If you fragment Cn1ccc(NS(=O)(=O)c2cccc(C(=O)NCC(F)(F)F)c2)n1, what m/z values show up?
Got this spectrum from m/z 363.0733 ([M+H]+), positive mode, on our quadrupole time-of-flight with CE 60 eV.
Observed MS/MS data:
96.056(100)
97.064(55)
157.040(6)
69.045(6)
131.061(6)
129.046(5)
157.064(4)
124.052(4)
143.061(4)
170.073(4)
145.076(4)
104.026(4)
160.017(3)
92.050(2)
156.057(2)
79.030(2)
